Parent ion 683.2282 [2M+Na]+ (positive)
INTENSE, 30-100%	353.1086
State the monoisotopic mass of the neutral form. 330.1191. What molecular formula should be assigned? C15H17F3N2O3. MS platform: Bruker timsTOF Pro 2. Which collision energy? 40 eV. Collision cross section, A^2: 252.8.
